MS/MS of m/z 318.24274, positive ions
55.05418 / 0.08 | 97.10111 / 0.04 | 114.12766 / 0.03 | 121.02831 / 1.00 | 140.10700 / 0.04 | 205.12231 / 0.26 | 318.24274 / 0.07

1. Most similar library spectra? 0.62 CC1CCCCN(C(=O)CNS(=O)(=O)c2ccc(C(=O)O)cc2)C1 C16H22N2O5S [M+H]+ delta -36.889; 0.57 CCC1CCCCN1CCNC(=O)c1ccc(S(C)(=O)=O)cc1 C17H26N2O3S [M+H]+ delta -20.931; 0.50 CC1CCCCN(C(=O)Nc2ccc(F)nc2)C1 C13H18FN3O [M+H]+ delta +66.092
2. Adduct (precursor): [M+H]+
3. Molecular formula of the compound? C20H31NO2
4. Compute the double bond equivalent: 6
5. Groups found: amide; benzene ring; piperidine
6. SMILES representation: CCCCCCOc1ccc(C(=O)N2CC(C)CC(C)C2)cc1
7. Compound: (3,5-dimethylpiperidin-1-yl)[4-(hexyloxy)phenyl]methanone
8. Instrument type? Orbitrap ID-X
9. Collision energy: 45% (normalized)
